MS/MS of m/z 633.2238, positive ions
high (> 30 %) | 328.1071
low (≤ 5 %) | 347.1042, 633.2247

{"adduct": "[2M+Na]+", "formula": "C15H16FN3O3", "precursor_ion": "C30H32F2N6NaO6+", "instrument": "Bruker timsTOF Pro 2", "collision_energy": "20 eV", "ccs": "232.0"}
